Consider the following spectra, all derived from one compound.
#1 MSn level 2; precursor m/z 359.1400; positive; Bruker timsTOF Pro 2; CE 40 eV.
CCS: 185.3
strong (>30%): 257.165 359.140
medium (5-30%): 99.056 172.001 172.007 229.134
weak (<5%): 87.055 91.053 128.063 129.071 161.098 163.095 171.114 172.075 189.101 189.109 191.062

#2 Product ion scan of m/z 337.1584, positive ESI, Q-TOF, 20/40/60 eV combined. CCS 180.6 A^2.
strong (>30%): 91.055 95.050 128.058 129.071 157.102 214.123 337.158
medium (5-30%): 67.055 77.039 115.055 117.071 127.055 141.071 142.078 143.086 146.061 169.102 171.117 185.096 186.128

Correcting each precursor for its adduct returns 336.1508 from 359.1400 as [M+Na]+; 336.1511 from 337.1584 as [M+H]+.
Question: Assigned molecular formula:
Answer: C17H24N2O3S
Question: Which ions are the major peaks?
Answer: from the [M+H]+ precursor, 214.123 C14H16NO+; 157.102 C12H13+; 129.071 C10H9+; 95.050 C6H7O+; 91.055 C7H7+
Question: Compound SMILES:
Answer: CS(=O)(=O)CCNC(=O)N1CC(c2ccccc2)C2(CCC2)C1
